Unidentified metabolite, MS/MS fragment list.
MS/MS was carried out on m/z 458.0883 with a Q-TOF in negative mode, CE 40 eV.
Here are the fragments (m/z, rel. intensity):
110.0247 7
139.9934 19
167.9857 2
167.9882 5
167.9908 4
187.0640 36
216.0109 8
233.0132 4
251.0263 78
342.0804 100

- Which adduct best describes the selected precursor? [M+HCOO]-
- Write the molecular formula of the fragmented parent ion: C20H19F3NO6S-
- What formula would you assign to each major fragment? 342.0804 C18H16NO4S-, 251.0263 C11H9NO4S-, 139.9934 C6H4O2S-
- m/z 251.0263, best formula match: C11H9NO4S-
- Which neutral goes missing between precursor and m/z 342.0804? C2H3F3O2
- Chemical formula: C19H18F3NO4S
- From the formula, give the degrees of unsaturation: 10
- Candidate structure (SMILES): O=C(c1cccc(S(=O)(=O)Cc2ccccc2)c1)N1CCC(O)(C(F)(F)F)C1
